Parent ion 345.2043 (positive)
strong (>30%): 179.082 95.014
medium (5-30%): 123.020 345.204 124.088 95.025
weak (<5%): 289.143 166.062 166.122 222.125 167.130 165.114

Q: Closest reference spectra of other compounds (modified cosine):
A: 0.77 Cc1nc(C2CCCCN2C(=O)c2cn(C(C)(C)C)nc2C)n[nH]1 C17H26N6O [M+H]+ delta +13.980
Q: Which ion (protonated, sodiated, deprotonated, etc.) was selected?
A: [M+H]+
Q: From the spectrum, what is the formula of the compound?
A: C17H24N6O2
Q: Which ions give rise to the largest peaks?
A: 289.143 C13H17N6O2+, 222.125 C11H16N3O2+, 179.082 C9H11N2O2+, 167.130 C8H15N4+, 166.062 C7H8N3O2+, 124.088 C6H10N3+, 123.020 C5H3N2O2+, 95.025 C4H3N2O+
Q: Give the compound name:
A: 2-butyl-6-[3-(propan-2-yl)-5H,6H,7H,8H-[1,2,4]triazolo[4,3-a]pyrazine-7-carbonyl]-2,3-dihydropyridazin-3-one
Q: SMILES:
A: O=c1ccc(C(=O)N2CCn3c(nnc3C(C)C)C2)nn1CCCC
Q: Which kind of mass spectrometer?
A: Bruker timsTOF Pro 2
Q: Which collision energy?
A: 40 eV
Q: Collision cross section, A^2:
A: 189.4
